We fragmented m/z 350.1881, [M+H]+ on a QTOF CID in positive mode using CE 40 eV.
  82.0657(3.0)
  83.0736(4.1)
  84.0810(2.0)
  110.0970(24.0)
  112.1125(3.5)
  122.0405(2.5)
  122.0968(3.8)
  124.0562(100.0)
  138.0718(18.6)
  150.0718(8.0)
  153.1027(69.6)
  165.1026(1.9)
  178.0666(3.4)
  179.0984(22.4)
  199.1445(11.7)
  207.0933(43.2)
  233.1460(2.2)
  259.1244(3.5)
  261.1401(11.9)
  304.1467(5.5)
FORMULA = C18H24FN3O3
FRAGMENTS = 207.0933 C11H12FN2O+; 153.1027 C8H13N2O+; 124.0562 C7H7FN+
GROUPS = lactam, tertiary amine, carbamate, benzene ring, piperidine, aryl fluoride
SMILES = CCOC(=O)NC1CCN(C2CCN(c3ccccc3F)C2=O)CC1
